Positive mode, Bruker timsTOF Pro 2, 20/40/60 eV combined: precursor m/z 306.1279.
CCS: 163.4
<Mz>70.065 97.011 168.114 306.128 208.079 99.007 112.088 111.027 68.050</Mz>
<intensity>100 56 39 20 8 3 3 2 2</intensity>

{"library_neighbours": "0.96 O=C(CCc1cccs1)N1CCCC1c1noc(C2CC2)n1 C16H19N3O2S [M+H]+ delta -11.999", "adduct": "[M+H]+", "formula": "C15H19N3O2S", "fragments": "208.079 C11H14NOS+, 168.114 C8H14N3O+, 97.011 C5H5S+, 70.065 C4H8N+", "diagnostic_ions": "70.065 = pyrrolinium (proline/pyrrolidine immonium)", "rdbe": "8", "smiles": "CCc1nc(C2CCCN2C(=O)CCc2cccs2)no1"}
